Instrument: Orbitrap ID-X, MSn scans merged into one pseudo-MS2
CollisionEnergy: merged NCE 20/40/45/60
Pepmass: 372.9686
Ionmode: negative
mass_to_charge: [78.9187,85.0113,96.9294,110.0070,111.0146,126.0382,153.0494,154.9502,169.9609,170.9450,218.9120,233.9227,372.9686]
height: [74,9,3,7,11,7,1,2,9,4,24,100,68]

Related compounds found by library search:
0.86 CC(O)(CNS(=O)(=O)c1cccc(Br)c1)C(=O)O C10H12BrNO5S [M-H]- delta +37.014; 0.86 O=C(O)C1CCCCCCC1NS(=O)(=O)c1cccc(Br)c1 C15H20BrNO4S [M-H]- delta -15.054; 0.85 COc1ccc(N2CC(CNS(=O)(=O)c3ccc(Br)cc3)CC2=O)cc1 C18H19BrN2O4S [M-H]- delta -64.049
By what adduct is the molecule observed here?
[M-H]-
Neutral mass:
373.9758
What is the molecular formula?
C13H15BrN2O2S2
Determine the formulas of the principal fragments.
233.9227 C6H5BrNO2S-, 218.9120 C6H4BrO2S-, 126.0382 C6H8NS-, 111.0146 C5H5NS-, 110.0070 C5H4NS-, 78.9187 Br-
Functional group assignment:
sulfonamide; benzene ring; thiazole; aryl bromide
What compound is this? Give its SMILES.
c1cc(S(=O)(=O)NCCc2sc(C)nc2C)ccc1Br
